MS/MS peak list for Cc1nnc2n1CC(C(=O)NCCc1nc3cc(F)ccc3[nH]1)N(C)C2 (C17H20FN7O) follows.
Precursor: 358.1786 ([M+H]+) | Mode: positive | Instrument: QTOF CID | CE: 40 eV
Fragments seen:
151.099	100%;
163.067	80% C9H8FN2+;
208.121	28% C9H14N5O+;
179.093	15% C8H11N4O+;
125.083	14% C5H9N4+;
196.120	14% C8H14N5O+;
110.072	12% C5H8N3+;
206.073	11% C10H9FN3O+;
97.076	9% C5H9N2+;
358.180	8% C17H21FN7O+;
169.109	7%;
151.067	6% C8H8FN2+
CCS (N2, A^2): 178.9
